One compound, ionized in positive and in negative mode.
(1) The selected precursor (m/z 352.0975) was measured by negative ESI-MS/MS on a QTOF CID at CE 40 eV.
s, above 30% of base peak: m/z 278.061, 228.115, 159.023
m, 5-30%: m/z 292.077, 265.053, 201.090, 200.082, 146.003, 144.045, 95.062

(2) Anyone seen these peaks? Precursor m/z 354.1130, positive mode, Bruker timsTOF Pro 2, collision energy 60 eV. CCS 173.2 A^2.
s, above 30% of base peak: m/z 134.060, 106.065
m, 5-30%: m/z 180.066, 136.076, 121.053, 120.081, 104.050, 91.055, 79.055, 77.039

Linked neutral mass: 353.1048 from 352.0975 as [M-H]-, 353.1057 from 354.1130 as [M+H]+
- Suggest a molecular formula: C15H19N3O5S
- Label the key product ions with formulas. from the [M-H]- precursor, 292.077 C13H14N3O3S-, 278.061 C12H12N3O3S-, 159.023 C5H7N2O2S-, 146.003 C3H4N3O2S-, 95.062 C5H7N2-
- SMILES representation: c1ncc(S(=O)(=O)Nc2cc(CCC(=O)O)ccc2OC)n1CC
- Library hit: 3-[3-(1-ethyl-1H-imidazole-5-sulfonamido)-4-methoxyphenyl]propanoic acid
